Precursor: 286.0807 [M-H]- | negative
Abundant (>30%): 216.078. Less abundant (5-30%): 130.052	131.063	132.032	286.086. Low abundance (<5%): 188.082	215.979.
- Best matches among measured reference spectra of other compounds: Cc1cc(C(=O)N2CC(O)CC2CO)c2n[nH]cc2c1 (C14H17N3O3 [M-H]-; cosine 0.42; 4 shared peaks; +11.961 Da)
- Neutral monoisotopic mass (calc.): 287.0882
- Elemental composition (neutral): C12H12F3N3O2
- Assigned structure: Cc1c(C(=O)NCC(O)C(F)(F)F)ccc2cncn12
- Instrument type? Bruker timsTOF Pro 2
- Energy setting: stepped 20/40/60 eV
- CCS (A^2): 168.4
